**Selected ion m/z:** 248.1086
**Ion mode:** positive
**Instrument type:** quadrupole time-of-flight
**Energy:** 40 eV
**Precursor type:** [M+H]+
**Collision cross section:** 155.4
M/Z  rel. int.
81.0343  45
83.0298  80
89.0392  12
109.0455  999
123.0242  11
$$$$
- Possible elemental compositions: C9H17F4NS (-1.9 ppm), C14H14FNO2 (+1.9 ppm), C8H16F3NO4 (-7.4 ppm), C7H11F2N7O (+8.1 ppm); 13 CHNOPSFCl formulas within 10 ppm
- What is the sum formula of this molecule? C14H14FNO2
- Canonical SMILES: O=C(CCc1ccco1)NCc1ccccc1F
